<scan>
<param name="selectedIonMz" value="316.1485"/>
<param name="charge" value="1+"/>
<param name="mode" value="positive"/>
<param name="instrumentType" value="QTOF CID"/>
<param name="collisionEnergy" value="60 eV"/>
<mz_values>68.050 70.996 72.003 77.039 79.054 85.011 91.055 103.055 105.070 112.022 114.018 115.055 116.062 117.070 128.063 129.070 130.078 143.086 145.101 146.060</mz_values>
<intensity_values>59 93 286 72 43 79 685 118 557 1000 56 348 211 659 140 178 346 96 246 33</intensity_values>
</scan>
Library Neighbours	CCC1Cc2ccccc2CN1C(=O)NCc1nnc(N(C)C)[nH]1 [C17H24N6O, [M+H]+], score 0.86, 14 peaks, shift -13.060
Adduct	[M+H]+
Candidate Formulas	C17H21N3OS (+2.2 ppm), C14H19F2N3O3 (+5.6 ppm), C14H25N3OS2 (-8.5 ppm), C11H26ClN3O3S (+9.1 ppm), C14H17N7O2 (-10.0 ppm); 36 CHNOPSFCl formulas within 10 ppm
Formula	C17H21N3OS
Fragments	117.070 C9H9+; 112.022 C5H6NS+; 91.055 C7H7+
Groups	urea, benzene ring, thiazole
Smiles	CCC1Cc2ccccc2CN1C(=O)NCc1nc(C)cs1
